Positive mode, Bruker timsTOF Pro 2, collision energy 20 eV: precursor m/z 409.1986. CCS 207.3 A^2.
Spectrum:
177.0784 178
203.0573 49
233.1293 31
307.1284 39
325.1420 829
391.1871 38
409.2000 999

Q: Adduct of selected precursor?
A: [M+H]+
Q: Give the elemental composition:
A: C21H24N6O3
Q: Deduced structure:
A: Cc1ccc(NC(=O)C(C)(C)C)cc1NC(=O)c1cnn(-c2ccc(=O)[nH]n2)c1C
